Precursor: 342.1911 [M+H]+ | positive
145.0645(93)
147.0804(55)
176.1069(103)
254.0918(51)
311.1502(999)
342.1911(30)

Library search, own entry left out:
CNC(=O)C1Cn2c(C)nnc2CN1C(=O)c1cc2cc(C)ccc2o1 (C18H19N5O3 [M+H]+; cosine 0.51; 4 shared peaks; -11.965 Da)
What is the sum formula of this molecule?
C18H23N5O2
Neutral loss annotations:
CH5N (methylamine) to 311.1502
What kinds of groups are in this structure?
amide, secondary amine, benzene ring, pyrazole
Candidate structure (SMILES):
c1(CNC)c(C)cc(C(=O)Nc2cn[nH]c2C(=O)NC2CC2)cc1C
Which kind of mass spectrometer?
Orbitrap ID-X
Collision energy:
NCE 15%
